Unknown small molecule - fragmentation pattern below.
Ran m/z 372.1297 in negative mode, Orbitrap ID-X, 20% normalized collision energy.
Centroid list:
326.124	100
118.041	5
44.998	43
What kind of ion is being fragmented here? [M+HCOO]-
Give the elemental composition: C14H16F3N5O
What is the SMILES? O=C(NC1CCN(CC(F)(F)F)CC1)c1cnn2ccncc12
